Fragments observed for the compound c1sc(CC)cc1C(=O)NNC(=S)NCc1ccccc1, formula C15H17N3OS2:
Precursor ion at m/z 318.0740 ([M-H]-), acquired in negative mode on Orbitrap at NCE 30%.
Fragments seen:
MZ         INTENSITY
---------------------
57.0089    2
57.9750    3
71.9781    9
169.0432   100
193.0304   20
210.9995   3
284.0849   5
